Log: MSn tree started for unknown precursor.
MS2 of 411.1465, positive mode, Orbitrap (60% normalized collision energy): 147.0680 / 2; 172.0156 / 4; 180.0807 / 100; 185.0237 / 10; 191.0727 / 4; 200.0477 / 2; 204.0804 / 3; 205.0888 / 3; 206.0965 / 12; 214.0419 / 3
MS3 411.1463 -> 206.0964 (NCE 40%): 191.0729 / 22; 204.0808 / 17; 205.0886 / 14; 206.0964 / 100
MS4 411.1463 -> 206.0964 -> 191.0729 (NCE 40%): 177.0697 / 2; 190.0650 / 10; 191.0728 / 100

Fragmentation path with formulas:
C23H24ClN2O3+ -(C8H12ClNO3)-> C15H12N+ -(CH3)-> C14H9N+
1. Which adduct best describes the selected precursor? [M+H]+
2. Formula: C23H23ClN2O3
3. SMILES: COc1cc(NCC(O)Cn2c3ccccc3c3ccccc32)c(OC)cc1Cl
